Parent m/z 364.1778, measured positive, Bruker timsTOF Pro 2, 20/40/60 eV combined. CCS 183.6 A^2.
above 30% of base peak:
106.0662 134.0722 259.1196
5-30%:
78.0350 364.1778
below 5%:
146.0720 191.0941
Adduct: [M+H]+
Formula: C20H21N5O2
Smiles: O=C(CNC(=O)C1CC1)Nc1nc2ccccc2n1CCc1ccccn1
